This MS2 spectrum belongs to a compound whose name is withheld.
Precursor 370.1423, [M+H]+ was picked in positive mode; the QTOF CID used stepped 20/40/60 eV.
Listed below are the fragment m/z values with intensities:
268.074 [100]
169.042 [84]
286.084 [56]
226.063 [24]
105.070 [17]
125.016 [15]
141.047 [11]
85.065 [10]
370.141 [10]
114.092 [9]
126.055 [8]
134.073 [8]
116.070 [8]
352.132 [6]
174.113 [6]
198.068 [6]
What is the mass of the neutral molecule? 369.1343
Precursor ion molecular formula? C18H25ClNO5+
What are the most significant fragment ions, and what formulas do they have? 286.084 C13H17ClNO4+; 268.074 C13H15ClNO3+; 226.063 C11H13ClNO2+; 169.042 C9H10ClO+; 105.070 C8H9+
Which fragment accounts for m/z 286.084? C13H17ClNO4+
Seeing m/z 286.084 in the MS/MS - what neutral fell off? C5H8O
Which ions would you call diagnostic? 125.016 = chlorobenzyl
Identify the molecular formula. C18H24ClNO5
What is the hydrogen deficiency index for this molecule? 7
What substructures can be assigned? carboxylic acid; amide; benzene ring; aryl chloride
Structure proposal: C(=O)(C(C)Oc1cc(C)ccc1Cl)N(CCC(=O)O)C1CCOCC1
